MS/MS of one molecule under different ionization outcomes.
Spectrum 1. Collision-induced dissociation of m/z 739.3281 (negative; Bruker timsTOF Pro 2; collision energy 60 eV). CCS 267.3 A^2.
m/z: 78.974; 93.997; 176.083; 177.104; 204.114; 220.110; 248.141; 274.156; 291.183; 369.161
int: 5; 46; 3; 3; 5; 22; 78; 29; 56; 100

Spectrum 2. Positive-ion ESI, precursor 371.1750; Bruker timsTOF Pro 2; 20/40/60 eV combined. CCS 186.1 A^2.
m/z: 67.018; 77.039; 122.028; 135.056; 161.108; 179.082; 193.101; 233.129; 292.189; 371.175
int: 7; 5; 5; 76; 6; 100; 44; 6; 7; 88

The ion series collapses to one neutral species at 370.1677 from 739.3281 as [2M-H]-, 370.1677 from 371.1750 as [M+H]+.
Formula	C16H26N4O4S
Fragments	from the [2M-H]- precursor, 369.161 C16H25N4O4S-; 291.183 C15H23N4O2-; 274.156 C15H20N3O2-; 248.141 C13H18N3O2-; 93.997 CH4NO2S-
Smiles	CC1Cc2c(C(=O)N3CCN(S(C)(=O)=O)C(C)(C)C3)n[nH]c2C(C)O1
